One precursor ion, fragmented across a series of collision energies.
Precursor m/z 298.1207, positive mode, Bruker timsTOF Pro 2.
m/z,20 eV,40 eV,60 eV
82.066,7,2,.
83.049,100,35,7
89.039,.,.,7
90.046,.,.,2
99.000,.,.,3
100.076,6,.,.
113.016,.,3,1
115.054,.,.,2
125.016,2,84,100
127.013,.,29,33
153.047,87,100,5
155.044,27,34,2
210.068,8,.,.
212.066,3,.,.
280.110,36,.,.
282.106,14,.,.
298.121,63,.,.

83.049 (C5H7O+) is most intense at low collision energy but is overtaken by 125.016 (C7H6Cl+) at high collision energy.
Adduct	[M+H]+
Fragments	280.110 C15H19ClNO2+; 153.047 C9H10Cl+; 125.016 C7H6Cl+; 83.049 C5H7O+
Formula	C15H20ClNO3
Name	2-(3-chlorophenyl)-N-[(3-hydroxyoxolan-3-yl)methyl]-2-methylpropanamide
Smiles	CC(C)(C(=O)NCC1(O)CCOC1)c1cccc(Cl)c1
